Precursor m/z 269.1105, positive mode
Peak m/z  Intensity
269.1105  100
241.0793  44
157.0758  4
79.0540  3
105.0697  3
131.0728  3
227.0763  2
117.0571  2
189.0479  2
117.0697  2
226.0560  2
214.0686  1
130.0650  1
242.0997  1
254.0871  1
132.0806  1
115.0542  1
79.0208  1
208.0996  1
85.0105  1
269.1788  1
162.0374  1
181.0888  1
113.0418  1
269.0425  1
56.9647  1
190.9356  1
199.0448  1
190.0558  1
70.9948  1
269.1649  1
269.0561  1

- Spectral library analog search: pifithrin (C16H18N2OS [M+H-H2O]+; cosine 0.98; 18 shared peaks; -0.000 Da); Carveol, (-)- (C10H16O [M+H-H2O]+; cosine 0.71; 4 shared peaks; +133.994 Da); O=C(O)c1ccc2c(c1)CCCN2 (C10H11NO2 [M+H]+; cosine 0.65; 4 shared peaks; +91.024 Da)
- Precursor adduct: [M+H]+
- Elemental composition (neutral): C16H16N2S
- how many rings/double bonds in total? 10
- Title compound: Pifithrin-Beta
- Putative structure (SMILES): c1cc(-c2cn3c4c(sc3n2)CCCC4)ccc1C
- Instrument: Orbitrap ID-X
- Which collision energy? NCE 20/60 merged
